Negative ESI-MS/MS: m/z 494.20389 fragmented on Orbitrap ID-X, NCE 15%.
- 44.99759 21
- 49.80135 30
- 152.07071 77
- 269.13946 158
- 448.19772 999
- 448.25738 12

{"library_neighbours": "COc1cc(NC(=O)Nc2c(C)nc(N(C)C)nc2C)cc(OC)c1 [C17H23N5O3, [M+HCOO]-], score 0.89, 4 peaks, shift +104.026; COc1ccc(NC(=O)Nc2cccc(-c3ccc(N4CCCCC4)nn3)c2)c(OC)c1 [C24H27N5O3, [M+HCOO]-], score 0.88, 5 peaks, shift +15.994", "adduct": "[M+HCOO]-", "candidate_formulas": "C14H33FN5O8P (+1.4 ppm), C24H27N5O4 (-1.4 ppm), C13H29F2N7O8 (+2.5 ppm), C14H28ClF4N9O (+3.4 ppm), C17H32N5O7P (+3.9 ppm); 70 CHNOPSFCl formulas within 5 ppm", "formula": "C24H27N5O4", "fragments": "448.19772 C24H26N5O4-", "neutral_losses": "CH2O2 (formic acid from the adduct) to 448.19772", "groups": "methoxy, urea, benzene ring, piperazine", "smiles": "COc1ccc(-c2ccc(N3CCN(C(=O)Nc4cc(OC)cc(OC)c4)CC3)nn2)cc1"}
